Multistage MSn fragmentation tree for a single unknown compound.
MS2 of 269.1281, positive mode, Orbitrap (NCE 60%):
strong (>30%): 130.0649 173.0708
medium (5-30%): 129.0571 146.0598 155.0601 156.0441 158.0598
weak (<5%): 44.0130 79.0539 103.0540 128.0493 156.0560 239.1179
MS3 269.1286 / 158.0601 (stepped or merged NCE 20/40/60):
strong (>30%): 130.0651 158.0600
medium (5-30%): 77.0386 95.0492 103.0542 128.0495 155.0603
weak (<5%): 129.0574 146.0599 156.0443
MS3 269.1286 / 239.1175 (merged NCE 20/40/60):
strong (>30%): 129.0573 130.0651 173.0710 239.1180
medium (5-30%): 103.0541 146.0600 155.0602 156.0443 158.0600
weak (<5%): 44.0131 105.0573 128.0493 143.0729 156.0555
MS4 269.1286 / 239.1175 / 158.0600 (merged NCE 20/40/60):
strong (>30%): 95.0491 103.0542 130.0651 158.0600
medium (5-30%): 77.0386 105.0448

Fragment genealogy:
C16H17N2O2+, minus C6H9NO gives C10H8NO+
C16H17N2O2+, minus CH2O gives C15H15N2O+, minus C5H7N gives C10H8NO+
1. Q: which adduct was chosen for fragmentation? [M+H]+
2. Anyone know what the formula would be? C16H16N2O2
3. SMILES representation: O=C(NC1C=CC(CO)C1)c1cccc2cnccc12
